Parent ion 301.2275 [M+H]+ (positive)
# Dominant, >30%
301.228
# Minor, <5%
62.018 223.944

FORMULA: C19H28N2O
RDBE: 7
INSTRUMENT: Orbitrap ID-X
COLLISION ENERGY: NCE 20%
